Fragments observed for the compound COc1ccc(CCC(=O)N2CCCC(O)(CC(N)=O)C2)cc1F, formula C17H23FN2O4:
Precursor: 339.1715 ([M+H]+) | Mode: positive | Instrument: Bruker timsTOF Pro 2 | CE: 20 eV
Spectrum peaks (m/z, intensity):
ions = [
    (82.0653,4,"C5H8N+"),
    (96.0809,9,"C6H10N+"),
    (124.0762,10,"C7H10NO+"),
    (139.0560,2,"C8H8FO+"),
    (141.1029,100,"C7H13N2O+"),
    (142.0866,7,"C7H12NO2+"),
    (159.1134,16,"C7H15N2O2+"),
    (304.1348,36,"C17H19FNO3+"),
    (321.1615,25,"C17H22FN2O3+"),
    (339.1717,41,"C17H24FN2O4+")
]
CCS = 169.3
